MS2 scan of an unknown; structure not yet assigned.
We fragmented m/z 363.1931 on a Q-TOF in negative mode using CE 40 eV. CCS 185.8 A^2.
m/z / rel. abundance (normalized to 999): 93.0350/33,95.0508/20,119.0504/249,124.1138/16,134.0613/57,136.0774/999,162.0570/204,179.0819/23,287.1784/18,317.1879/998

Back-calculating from [M+HCOO]-, 363.1931 - 44.9982 yields a neutral mass of 318.1949 Da.
Accurate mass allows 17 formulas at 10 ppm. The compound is C18H26N2O3 (+1.7 ppm, 7 rings plus double bonds).
Consistent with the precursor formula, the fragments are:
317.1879 C18H25N2O3-, loss of formic acid from the adduct (CH2O2)
162.0570 C9H8NO2-, loss of C10H19NO3
136.0774 C8H10NO-, loss of C11H17NO4
134.0613 C8H8NO-, loss of C11H19NO4
119.0504 C8H7O-, loss of C11H20N2O4
93.0350 C6H5O-, loss of C13H22N2O4
Putative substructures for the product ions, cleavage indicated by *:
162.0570 *C(=O)NC(C)c1cccc(O)c1
136.0774 *NC(C)c1cccc(O)c1
134.0613 *NC(C)c1cccc(O)c1
119.0504 *C(C)c1cccc(O)c1
We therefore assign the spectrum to CC(NC(=O)NC1CCOC12CCCCC2)c1cccc(O)c1, a compound of formula C18H26N2O3.
